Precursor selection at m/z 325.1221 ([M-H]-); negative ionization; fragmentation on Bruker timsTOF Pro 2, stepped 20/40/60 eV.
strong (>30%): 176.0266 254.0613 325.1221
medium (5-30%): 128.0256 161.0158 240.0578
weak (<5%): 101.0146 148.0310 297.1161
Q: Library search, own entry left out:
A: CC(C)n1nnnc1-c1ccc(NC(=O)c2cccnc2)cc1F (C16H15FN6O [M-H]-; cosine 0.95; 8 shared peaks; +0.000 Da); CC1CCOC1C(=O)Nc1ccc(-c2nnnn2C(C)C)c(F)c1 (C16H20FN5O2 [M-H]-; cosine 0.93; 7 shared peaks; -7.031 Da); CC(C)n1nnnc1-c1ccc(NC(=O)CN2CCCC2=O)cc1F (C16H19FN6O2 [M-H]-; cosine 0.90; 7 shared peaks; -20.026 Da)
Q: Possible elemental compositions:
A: C16H15FN6O (+0.7 ppm), C11H22N2O9 (-9.7 ppm), C13H25ClFN2O2P (-9.9 ppm); 53 CHNOPSFCl formulas within 10 ppm
Q: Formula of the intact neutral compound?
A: C16H15FN6O
Q: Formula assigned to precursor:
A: C16H14FN6O-
Q: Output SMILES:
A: CC(C)n1nnnc1-c1ccc(NC(=O)c2ccncc2)cc1F
